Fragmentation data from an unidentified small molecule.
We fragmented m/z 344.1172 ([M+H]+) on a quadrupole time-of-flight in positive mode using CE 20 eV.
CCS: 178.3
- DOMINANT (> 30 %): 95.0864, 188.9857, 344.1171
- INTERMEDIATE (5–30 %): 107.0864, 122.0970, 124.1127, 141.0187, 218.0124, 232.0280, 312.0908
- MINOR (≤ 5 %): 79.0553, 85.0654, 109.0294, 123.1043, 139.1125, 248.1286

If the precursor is [M+H]+, then M = 344.1172 - 1.0073 = 343.1099 Da.
Candidate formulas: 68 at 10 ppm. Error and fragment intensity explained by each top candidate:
C16H17N5O2S -1.1 ppm, 100%
C16H23ClNO3P -1.4 ppm, 100%
C13H15F2N5O4 +2.1 ppm, 100%
C15H21NO6S +2.8 ppm, 100%
C13H23F2NO3S2 +3.4 ppm, 100%
The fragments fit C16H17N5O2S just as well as C15H21NO6S, but the true formula is C15H21NO6S (+2.8 ppm, RDBE 6).
Which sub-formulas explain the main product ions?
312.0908 C14H18NO5S+, loss of methanol (CH4O)
218.0124 C7H8NO5S+, loss of C8H14O
188.9857 C6H5O5S+, loss of C9H17NO
124.1127 C8H14N+, loss of C7H8O6S
95.0864 C7H11+, loss of C8H11NO6S
Fragment-to-structure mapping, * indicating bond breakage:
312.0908 *CC1(C2CCC2)CN(S(=O)(=O)c2cc(C(=O)O)oc2C)C1
188.9857 *S(=O)(=O)c1cc(C(=O)O)oc1C
124.1127 *CC1(C2CCC2)CN(*)C1
The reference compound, OC(=O)c1cc(S(=O)(=O)N2CC(COC)(C3CCC3)C2)c(C)o1, has the formula C15H21NO6S.
